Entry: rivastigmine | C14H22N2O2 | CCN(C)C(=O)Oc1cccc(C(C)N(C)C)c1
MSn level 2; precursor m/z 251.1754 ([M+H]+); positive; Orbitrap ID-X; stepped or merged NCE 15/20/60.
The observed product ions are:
46.0650 / 46 C2H8N+, 58.0286 / 72 C2H4NO+, 86.0598 / 41 C4H8NO+, 206.1177 / 100 C12H16NO2+, 251.1756 / 13 C14H23N2O2+
